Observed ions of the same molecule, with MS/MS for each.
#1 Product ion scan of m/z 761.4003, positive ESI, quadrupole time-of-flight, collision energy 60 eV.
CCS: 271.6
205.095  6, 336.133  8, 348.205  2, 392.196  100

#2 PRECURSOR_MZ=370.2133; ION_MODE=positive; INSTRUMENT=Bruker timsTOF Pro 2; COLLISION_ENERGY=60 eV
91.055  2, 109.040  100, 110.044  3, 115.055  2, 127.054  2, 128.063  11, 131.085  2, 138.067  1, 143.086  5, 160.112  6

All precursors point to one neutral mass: 369.2055 from 761.4003 as [2M+Na]+; 369.2060 from 370.2133 as [M+H]+.
FORMULA: C21H27N3O3
FRAGMENTS: from the [M+H]+ precursor, 160.112 C11H14N+; 143.086 C11H11+; 128.063 C10H8+; 109.040 C5H5N2O+
SMILES: OC(=O)C1(c2ccccc2)CCN(C(=O)c2cc(C)n(C(C)(C)C)n2)CC1
